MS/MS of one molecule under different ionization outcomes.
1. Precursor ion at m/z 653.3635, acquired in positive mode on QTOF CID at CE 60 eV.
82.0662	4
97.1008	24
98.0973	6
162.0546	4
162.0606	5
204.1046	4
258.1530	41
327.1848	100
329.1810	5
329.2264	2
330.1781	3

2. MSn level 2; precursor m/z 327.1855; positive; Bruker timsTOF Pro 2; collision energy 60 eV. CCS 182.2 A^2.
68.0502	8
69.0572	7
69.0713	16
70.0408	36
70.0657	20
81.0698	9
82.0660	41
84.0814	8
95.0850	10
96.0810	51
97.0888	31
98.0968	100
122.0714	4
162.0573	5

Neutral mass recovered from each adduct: 326.1781 from 653.3635 as [2M+H]+, 326.1782 from 327.1855 as [M+H]+.
Question: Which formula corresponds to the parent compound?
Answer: C15H26N4O2S
Question: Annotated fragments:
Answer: from the [M+H]+ precursor, 98.0968 C6H12N+; 97.0888 C6H11N+; 96.0810 C6H10N+; 82.0660 C5H8N+; 70.0408 C2H4N3+
Question: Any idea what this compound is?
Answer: 1-(2-cyclopentylethanesulfonyl)-3-[(1H-1,2,4-triazol-1-yl)methyl]piperidine
Question: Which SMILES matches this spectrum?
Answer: O=S(=O)(CCC1CCCC1)N1CCCC(Cn2cncn2)C1
